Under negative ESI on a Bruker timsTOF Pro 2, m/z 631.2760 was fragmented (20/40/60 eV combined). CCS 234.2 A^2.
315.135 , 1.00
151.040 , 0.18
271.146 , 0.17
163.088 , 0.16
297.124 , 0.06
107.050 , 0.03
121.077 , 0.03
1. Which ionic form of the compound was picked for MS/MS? [2M-H]-
2. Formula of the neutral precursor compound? C17H20N2O4
3. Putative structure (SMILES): CC(=O)Nc1cc(NC(=O)C2CC=CCC2C(=O)O)ccc1C
